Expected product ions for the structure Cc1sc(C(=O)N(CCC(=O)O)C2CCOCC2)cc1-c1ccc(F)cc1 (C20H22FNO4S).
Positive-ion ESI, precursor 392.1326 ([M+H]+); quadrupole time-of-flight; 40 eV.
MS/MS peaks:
S [>30%]:
219.028 [C12H8FOS+]
M [5-30%]:
147.061
CCS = 194.3
